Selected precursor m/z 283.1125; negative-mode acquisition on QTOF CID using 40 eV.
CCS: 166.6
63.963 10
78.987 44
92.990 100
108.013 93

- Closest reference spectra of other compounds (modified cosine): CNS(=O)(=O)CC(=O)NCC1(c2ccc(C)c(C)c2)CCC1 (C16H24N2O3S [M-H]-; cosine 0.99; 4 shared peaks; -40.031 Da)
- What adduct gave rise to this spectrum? [M-H]-
- Molecule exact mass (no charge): 284.1195
- Give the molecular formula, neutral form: C13H20N2O3S
- RDBE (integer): 5
- SMILES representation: CCCC(NC(=O)CS(=O)(=O)NC)c1ccccc1
